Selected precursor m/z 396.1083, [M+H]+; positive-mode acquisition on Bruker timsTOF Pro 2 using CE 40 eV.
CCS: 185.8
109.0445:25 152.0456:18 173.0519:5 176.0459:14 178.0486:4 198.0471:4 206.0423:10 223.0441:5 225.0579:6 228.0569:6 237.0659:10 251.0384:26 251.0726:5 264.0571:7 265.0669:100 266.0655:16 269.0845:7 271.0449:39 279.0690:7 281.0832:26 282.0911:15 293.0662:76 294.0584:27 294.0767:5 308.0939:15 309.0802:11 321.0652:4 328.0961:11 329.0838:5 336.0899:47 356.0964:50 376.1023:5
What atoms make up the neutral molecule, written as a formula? C17H13F4N5O2. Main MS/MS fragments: 356.0964 C17H12F2N5O2+, 336.0899 C17H11FN5O2+, 271.0449 C10H6F3N4O2+. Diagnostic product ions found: 109.0445 = fluorobenzyl. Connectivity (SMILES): COc1ccc(-n2ncc(C(=O)Nc3cccc(F)c3C)c2C(F)(F)F)nn1.
